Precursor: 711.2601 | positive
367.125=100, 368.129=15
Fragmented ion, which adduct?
[2M+Na]+
Which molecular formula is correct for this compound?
C16H19F3N2O3
Instrument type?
Bruker timsTOF Pro 2
CE:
stepped 20/40/60 eV
CCS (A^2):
255.8
